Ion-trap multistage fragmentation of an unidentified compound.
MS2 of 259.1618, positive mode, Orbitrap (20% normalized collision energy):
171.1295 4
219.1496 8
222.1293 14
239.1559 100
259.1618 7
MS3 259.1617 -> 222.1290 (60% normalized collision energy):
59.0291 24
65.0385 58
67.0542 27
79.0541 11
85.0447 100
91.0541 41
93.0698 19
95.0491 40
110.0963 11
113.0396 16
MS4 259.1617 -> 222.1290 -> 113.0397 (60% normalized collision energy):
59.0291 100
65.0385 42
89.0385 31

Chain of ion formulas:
C13H21F2N2O+ -(FH4N)-> C13H17FNO+ -(C7H11N)-> C6H6FO+
adduct: [M+H]+
formula: C13H20F2N2O
smiles: CC(F)(F)C1(C(=O)N2CC3CCCC3(N)C2)CC1
